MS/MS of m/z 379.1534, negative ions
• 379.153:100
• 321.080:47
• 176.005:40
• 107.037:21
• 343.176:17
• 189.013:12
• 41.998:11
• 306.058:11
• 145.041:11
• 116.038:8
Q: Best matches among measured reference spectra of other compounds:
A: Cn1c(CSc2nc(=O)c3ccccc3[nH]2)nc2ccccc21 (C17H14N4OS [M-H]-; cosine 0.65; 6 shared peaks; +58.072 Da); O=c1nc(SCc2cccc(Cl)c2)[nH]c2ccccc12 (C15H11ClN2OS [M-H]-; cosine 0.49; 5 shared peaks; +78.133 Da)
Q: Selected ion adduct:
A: [M+Cl]-
Q: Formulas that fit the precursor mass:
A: C10H28N6O5S (-0.6 ppm), C15H28ClF3N2O (-0.7 ppm), C18H24N4O3 (-2.4 ppm), C10H26ClFN8O2 (-3.3 ppm), C11H30ClN6O2P (-4.8 ppm); 23 CHNOPSFCl formulas within 5 ppm
Q: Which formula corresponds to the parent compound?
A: C18H24N4O3
Q: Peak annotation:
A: 145.041 C8H5N2O-; 107.037 C4H3N4-; 41.998 CNO-
Q: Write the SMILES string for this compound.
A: C(CCC)Oc1ccc(NC(=O)Nc2cnn(C3CCOC3)c2)cc1
Q: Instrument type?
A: Orbitrap ID-X, MSn scans merged into one pseudo-MS2
Q: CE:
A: stepped or merged NCE 15/20/40/60
